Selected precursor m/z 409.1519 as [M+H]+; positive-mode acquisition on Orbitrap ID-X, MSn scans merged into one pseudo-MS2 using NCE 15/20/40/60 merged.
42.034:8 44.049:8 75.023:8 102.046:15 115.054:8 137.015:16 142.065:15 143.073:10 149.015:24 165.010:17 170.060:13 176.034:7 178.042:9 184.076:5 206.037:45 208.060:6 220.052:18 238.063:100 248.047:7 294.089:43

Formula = C20H25ClN2O5
Precursor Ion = C20H26ClN2O5+
Fragments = 294.089 C15H17ClNO3+, 238.063 C12H13ClNO2+, 220.052 C12H11ClNO+, 206.037 C11H9ClNO+, 178.042 C10H9ClN+, 170.060 C11H8NO+, 143.073 C10H9N+, 142.065 C10H8N+
Rdbe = 9
Class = Organoheterocyclic compounds > Pyridines and derivatives > Hydropyridines
Smiles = CCOC(=O)C1=C(COCCN)NC(C)=C(C(=O)OC)C1c1ccccc1Cl
Name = Levamlodipine
